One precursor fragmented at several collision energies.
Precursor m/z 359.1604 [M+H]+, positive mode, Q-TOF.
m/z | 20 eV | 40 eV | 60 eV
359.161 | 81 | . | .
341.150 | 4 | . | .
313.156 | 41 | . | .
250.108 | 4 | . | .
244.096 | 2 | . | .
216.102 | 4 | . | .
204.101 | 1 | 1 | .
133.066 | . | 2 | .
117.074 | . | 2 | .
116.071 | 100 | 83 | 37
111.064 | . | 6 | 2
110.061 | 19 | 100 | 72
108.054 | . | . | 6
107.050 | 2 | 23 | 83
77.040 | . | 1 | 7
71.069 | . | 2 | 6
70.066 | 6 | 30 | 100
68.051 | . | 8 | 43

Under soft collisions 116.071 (C5H10NO2+) leads; under hard collisions 70.066 (C4H8N+) leads.
Major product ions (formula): 313.156 C18H21N2O3+; 116.071 C5H10NO2+; 110.061 C6H8NO+; 107.050 C7H7O+; 70.066 C4H8N+; 68.051 C4H6N+. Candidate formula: C19H22N2O5. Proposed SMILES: Cc1noc(C)c1COc1ccc(CC(=O)N2CCCC2C(=O)O)cc1.
